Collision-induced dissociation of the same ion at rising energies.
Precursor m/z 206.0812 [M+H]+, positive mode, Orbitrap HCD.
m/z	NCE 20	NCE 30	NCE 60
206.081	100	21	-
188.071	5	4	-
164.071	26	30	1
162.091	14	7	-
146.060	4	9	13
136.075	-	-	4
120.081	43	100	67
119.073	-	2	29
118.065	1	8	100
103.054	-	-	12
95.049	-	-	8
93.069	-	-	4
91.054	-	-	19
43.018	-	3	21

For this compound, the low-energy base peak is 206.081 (C11H12NO3+) and the high-energy base peak is 118.065 (C8H8N+).
Q: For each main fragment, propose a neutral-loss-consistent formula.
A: 164.071 C9H10NO2+, 162.091 C10H12NO+, 146.060 C9H8NO+, 120.081 C8H10N+, 119.073 C8H9N+, 118.065 C8H8N+, 103.054 C8H7+, 91.054 C7H7+
Q: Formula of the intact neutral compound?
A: C11H11NO3
Q: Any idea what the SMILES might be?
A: CC(=O)N1CCc2cc(C(=O)O)ccc21
Q: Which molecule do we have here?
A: 1-acetylindoline-5-carboxylic acid
